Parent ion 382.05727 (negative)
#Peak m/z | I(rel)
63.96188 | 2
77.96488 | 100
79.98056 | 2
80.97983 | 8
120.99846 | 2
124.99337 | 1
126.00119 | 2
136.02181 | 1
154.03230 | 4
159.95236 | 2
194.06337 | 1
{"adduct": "[M-H]-", "formula": "C12H21N3O5S3", "class": "Thienothiazines", "smiles": "CCNC1CN(CCCOC)S(=O)(=O)c2sc(S(N)(=O)=O)cc21", "name": "Brinzolamide", "instrument": "Orbitrap ID-X", "collision_energy": "NCE 60"}
